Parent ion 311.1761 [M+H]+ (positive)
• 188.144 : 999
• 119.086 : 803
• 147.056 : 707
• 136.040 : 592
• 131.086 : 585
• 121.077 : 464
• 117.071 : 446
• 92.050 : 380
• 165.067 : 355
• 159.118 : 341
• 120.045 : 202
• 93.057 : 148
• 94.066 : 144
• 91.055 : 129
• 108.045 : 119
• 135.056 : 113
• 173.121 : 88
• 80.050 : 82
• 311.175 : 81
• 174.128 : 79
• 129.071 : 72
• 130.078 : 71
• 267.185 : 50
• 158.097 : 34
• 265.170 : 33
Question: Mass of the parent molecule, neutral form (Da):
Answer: 310.1681
Question: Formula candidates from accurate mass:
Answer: C16H23FN2O3 (-1.4 ppm), C19H22N2O2 (+2.2 ppm), C12H27N2O5P (+9.9 ppm); 25 CHNOPSFCl formulas within 10 ppm
Question: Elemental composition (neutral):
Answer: C19H22N2O2
Question: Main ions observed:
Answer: 188.144 C13H18N+, 147.056 C8H7N2O+, 136.040 C7H6NO2+, 131.086 C10H11+, 121.077 C7H9N2+, 119.086 C9H11+, 117.071 C9H9+, 92.050 C6H6N+
Question: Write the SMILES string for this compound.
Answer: CCc1ccc(C2CCN(Cc3ncccc3C(=O)O)C2)cc1
Question: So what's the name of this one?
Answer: 2-{[3-(4-ethylphenyl)pyrrolidin-1-yl]methyl}pyridine-3-carboxylic acid
Question: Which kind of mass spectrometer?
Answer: Bruker timsTOF Pro 2
Question: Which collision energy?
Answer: 40 eV
Question: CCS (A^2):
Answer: 176.6
